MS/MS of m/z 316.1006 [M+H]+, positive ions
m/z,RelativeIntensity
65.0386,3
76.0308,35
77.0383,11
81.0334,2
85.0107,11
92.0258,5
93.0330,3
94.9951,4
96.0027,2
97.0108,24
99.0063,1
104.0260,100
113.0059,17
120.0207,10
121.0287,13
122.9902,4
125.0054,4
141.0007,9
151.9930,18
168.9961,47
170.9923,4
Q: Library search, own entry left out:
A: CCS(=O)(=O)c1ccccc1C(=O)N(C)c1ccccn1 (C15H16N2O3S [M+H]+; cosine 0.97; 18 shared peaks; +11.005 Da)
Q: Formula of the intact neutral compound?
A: C17H17NO3S
Q: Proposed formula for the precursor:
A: C17H18NO3S+
Q: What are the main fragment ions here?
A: 168.9961 C7H5O3S+; 151.9930 C7H4O2S+; 141.0007 C6H5O2S+; 113.0059 C5H5OS+; 104.0260 C7H4O+; 97.0108 C5H5S+; 77.0383 C6H5+; 76.0308 C6H4+
Q: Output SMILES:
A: CCS(=O)(=O)c1ccccc1C(=O)N1CCc2ccccc21
Q: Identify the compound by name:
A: 1-[2-(ethanesulfonyl)benzoyl]-2,3-dihydro-1H-indole
Q: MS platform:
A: Bruker timsTOF Pro 2
Q: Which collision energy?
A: 60 eV
Q: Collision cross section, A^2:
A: 165.8
